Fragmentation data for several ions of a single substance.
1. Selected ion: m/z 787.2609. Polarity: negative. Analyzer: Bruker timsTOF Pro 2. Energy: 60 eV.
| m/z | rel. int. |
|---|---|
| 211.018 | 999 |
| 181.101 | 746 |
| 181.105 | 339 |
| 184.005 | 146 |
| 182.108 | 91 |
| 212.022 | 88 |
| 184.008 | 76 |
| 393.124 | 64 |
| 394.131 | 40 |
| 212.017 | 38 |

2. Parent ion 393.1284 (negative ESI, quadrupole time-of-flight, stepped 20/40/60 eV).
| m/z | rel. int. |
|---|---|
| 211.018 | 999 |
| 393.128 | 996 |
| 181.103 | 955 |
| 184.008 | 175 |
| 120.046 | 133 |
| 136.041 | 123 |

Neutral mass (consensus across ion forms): 394.1341 from 787.2609 as [2M-H]-, 394.1357 from 393.1284 as [M-H]-
- Which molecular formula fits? C22H22N2O3S
- Give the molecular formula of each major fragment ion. from the [2M-H]- precursor, 211.018 C8H7N2O3S-; 184.008 C7H6NO3S-
- Enter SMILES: CC(CNS(=O)(=O)c1ccc(C(N)=O)cc1)(c1ccccc1)c1ccccc1
